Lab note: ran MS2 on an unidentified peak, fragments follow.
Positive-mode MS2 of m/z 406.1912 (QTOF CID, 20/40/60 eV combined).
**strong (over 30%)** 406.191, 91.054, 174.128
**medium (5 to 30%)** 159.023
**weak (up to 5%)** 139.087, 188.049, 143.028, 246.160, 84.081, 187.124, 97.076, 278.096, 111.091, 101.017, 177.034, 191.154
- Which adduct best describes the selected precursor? [M+H]+
- Identify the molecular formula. C19H27N5O3S
- Elucidated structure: Cc1nc(S(=O)(=O)NCC(=O)NC2CCCN(Cc3ccccc3)C2)cn1C
